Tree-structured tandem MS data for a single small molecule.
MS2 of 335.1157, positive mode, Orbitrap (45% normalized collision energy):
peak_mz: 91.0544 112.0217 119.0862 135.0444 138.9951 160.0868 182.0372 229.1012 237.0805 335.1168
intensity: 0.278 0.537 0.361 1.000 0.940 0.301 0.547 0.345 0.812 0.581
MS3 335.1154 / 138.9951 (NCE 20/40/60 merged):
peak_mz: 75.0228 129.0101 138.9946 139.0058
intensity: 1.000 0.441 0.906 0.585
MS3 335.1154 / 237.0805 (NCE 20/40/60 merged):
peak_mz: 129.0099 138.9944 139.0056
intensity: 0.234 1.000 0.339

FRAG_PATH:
C13H20N4NaO3S+, minus C3H7NaO2 gives C10H13N4OS+
adduct	[M+Na]+
formula	C13H20N4O3S
smiles	Cc1nnc(CN2CCOC(C(=O)N3CCSCC3)C2)o1
